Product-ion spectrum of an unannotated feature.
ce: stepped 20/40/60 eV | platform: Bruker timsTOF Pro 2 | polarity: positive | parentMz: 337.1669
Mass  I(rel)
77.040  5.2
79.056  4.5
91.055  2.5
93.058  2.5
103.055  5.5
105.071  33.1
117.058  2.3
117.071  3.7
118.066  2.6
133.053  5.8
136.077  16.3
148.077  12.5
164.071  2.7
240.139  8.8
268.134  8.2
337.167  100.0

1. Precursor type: [M+H]+
2. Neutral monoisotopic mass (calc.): 336.1586
3. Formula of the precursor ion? C19H21N4O2+
4. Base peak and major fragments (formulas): 148.077 C9H10NO+, 136.077 C8H10NO+, 105.071 C8H9+
5. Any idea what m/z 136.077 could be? C8H10NO+
6. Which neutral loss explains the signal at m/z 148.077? C10H11N3O
7. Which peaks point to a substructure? 77.040 = phenyl
8. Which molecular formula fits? C19H20N4O2
9. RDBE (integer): 12
10. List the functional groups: amide, methoxy, benzene ring
11. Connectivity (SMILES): COc1ccc(N(CCc2ccccc2)C(=O)Cn2cncn2)cc1
